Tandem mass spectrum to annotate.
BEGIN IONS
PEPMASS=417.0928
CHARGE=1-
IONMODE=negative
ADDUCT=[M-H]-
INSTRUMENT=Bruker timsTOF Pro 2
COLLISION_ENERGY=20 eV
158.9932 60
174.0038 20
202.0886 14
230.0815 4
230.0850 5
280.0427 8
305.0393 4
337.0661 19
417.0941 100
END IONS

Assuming [M-H]-, what neutral mass results? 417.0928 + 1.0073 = 418.1001 Da.
255 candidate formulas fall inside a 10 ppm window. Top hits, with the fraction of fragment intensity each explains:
C13H19N6O8P -0.3 ppm, 100%
C20H19FN2O5S +0.5 ppm, 100%
C14H19ClN6O7 -0.7 ppm, 100%
C20H19FN2O5S and C13H19N6O8P explain the fragments about equally well. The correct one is C20H19FN2O5S (+0.5 ppm, RDBE 12).
Major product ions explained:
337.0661 C15H14FN2O4S-, loss of C5H4O
230.0815 C13H12NO3-, loss of C7H6FNO2S
174.0038 C6H5FNO2S-, loss of C14H13NO3
158.9932 C6H4FO2S-, loss of C14H14N2O3
Here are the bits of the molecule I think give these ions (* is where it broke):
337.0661 *NC(=O)CN(c1ccccc1OC)S(=O)(=O)c1ccc(F)cc1
174.0038 *N(*)S(=O)(=O)c1ccc(F)cc1
158.9932 *S(=O)(=O)c1ccc(F)cc1
Identified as COc1ccccc1N(CC(=O)NCc1ccco1)S(=O)(=O)c1ccc(F)cc1 (molecular formula C20H19FN2O5S).
